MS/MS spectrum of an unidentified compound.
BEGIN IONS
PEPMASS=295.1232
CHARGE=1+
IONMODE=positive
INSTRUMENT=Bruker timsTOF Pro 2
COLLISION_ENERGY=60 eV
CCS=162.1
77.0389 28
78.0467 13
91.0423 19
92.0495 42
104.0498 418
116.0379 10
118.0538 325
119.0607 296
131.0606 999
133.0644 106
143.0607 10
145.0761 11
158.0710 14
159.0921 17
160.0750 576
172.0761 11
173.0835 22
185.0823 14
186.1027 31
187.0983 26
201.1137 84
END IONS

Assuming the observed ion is [M+H]+, M is 295.1232 - 1.0073 = 294.1159 Da.
Elemental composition C13H18N4O2S (+3.0 ppm, RDBE 7), picked from 32 formulas within 10 ppm.
Assigned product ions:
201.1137 C11H13N4+, loss of C2H6O2S
186.1027 C11H12N3+, loss of C2H7NO2S
92.0495 C6H6N+, loss of C7H13N3O2S
Which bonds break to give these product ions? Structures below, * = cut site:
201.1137 *Nc1ccccc1-c1nncn1C(C)C
186.1027 *c1ccccc1-c1nncn1C(C)C
92.0495 *Nc1ccccc1*
Assigned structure n1(C(C)C)cnnc1-c1ccccc1NS(=O)(=O)CC; molecular formula C13H18N4O2S.
Remember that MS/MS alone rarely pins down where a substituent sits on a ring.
